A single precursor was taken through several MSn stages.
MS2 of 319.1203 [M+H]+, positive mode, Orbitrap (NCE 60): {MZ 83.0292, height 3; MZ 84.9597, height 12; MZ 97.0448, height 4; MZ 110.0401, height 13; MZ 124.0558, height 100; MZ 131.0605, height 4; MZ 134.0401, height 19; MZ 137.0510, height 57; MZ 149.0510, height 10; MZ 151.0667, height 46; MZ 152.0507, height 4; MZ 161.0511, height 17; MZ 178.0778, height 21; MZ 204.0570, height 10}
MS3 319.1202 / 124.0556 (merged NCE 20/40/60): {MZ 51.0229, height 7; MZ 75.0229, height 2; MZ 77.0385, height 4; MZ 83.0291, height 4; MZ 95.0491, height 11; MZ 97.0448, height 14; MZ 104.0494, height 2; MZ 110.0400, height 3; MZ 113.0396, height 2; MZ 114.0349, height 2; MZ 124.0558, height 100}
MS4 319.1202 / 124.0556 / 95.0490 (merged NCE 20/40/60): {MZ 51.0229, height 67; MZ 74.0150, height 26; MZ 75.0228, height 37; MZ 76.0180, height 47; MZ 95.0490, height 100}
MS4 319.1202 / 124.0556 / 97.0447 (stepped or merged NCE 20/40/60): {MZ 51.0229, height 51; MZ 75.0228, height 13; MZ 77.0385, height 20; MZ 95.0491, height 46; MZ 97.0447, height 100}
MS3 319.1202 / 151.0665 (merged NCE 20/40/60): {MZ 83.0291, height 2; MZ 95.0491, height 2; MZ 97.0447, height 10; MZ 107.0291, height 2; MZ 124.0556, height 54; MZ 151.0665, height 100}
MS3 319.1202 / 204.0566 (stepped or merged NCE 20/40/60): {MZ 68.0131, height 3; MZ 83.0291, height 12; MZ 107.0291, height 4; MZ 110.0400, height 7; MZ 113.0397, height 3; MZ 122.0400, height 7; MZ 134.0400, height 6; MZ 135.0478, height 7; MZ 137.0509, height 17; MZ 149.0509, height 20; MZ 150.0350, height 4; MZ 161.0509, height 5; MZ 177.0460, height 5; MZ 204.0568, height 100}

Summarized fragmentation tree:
C15H16FN4O3+, minus C5H9NO2 gives C10H7FN3O+
FORMULA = C15H15FN4O3
SMILES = O=C(Nc1ccnn1-c1ccc(F)cc1)NC1CC(C(=O)O)C1
